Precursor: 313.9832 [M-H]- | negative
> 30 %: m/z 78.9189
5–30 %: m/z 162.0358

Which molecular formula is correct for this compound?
C12H11BrFNO3
Assign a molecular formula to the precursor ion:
C12H10BrFNO3-
Structure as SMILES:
O=C(NC1(C(=O)O)CCC1)c1cc(F)ccc1Br
Instrument:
Bruker timsTOF Pro 2
Energy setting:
40 eV
CCS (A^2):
162.3
